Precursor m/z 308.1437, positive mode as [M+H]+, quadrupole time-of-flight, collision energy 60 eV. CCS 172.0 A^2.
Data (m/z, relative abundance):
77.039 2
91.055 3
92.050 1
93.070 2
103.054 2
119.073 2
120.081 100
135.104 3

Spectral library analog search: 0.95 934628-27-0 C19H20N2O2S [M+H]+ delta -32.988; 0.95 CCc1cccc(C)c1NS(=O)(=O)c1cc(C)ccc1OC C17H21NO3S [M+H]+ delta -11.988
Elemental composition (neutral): C15H21N3O2S
Substructures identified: aniline nitrogen; sulfonamide; benzene ring; imidazole
Can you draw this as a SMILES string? CCc1cccc(C)c1NS(=O)(=O)c1cn(C(C)C)cn1
